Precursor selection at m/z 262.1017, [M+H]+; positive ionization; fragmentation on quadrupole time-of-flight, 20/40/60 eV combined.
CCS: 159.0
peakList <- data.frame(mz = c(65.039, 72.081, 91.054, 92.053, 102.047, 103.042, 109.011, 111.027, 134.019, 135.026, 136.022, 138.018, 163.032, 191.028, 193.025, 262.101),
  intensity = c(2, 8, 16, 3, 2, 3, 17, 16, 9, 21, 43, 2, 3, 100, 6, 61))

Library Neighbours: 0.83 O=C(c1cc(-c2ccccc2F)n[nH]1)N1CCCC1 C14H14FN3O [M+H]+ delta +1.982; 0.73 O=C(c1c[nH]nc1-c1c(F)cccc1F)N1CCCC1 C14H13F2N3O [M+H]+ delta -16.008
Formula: C13H15N3OS
Precursor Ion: C13H16N3OS+
Smiles: Cc1ccc(-c2cc(C(=O)N3CCCC3)n[nH]2)s1
